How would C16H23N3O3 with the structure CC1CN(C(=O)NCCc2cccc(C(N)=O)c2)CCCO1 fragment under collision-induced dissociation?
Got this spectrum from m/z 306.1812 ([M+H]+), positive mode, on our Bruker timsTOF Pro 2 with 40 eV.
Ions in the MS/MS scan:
mz,intensity,formula
289.155,2,C16H21N2O3+
174.055,29,C10H8NO2+
148.076,4,C9H10NO+
146.061,3,C9H8NO+
131.050,10,C9H7O+
118.066,6,C8H8N+
116.108,100,C6H14NO+
114.092,16,C6H12NO+
112.076,3,C6H10NO+
105.072,4,C8H9+
103.055,2,C8H7+
98.097,25,C6H12N+
86.061,16,C4H8NO+
84.045,5,C4H6NO+
72.082,19,C4H10N+
Collision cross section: 164.4
